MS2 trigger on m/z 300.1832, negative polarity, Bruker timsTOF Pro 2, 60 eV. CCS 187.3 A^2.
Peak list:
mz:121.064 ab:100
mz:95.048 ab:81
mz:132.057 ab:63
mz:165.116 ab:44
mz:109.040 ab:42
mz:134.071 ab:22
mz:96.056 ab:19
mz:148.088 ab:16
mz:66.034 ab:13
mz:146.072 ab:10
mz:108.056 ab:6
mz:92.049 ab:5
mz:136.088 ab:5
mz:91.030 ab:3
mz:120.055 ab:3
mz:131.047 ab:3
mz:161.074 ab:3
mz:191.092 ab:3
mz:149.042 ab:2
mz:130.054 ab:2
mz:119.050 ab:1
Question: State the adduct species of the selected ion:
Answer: [M-H]-
Question: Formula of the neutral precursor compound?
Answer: C16H23N5O
Question: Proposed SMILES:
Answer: c1(C(=O)N2CCCCC2c2n[nH]c(C)n2)cccn1C(C)C
